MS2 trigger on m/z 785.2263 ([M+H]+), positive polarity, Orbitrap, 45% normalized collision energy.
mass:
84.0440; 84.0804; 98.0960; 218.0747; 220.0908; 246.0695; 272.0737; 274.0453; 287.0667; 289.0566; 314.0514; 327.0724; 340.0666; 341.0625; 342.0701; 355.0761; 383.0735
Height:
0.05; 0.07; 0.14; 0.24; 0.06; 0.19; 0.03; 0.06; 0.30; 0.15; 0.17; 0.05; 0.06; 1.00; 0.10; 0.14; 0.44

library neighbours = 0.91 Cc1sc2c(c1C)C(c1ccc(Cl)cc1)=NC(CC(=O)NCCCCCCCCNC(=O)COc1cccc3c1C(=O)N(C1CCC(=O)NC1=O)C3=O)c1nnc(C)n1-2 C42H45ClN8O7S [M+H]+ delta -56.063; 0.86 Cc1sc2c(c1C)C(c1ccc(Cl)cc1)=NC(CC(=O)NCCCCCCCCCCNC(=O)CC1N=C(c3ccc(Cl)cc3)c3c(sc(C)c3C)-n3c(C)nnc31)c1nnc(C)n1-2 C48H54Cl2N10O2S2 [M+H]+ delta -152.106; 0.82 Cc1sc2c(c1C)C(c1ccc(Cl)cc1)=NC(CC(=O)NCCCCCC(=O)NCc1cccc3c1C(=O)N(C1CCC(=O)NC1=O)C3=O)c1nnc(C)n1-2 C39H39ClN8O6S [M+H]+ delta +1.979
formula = C38H37ClN8O7S
fragments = 340.0666 C18H15ClN3S+; 246.0695 C12H12N3OS+; 220.0908 C11H14N3S+; 218.0747 C11H12N3S+; 98.0960 C6H12N+; 84.0804 C5H10N+; 84.0440 C4H6NO+
smiles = Cc1sc2c(c1C)C(c1ccc(Cl)cc1)=NC(CC(=O)NCCCCNC(=O)COc1cccc3c1C(=O)N(C1CCC(=O)NC1=O)C3=O)c1nnc(C)n1-2
name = dBET1
